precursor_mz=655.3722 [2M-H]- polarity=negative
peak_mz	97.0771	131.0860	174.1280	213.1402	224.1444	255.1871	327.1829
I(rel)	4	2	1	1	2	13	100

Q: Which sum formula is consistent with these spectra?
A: C18H24N4O2
Q: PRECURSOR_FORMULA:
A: C36H47N8O4-
Q: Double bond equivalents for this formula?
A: 9
Q: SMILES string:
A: n1nc(CCN2CC(c3ccccc3C)CC2C)cn1CC(=O)O
Q: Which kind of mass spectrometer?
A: Bruker timsTOF Pro 2
Q: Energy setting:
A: 40 eV
Q: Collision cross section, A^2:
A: 254.9
